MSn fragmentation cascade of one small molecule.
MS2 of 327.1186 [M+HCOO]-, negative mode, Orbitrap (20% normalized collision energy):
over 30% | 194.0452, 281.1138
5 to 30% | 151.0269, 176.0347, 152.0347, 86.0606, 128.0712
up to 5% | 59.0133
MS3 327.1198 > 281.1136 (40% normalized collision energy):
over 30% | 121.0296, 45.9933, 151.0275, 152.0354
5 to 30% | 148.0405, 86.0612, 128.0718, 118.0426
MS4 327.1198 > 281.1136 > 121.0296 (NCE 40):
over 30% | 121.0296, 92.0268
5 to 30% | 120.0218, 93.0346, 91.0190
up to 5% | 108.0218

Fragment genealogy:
C14H19N2O7- -(CH2O2)-> C13H17N2O5- -(C6H12N2O3)-> C7H5O2-
{"formula": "C13H18N2O5", "smiles": "CC(C)C(=O)NC(CO)C(O)c1ccc([N+](=O)[O-])cc1", "name": "Corynecin III"}
